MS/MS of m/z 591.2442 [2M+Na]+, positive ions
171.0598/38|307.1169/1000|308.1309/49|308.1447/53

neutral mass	284.1273
formula	C15H16N4O2
precursor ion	C30H32N8NaO4+
rdbe	10
instrument	Bruker timsTOF Pro 2
collision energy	60 eV
ccs	237.7
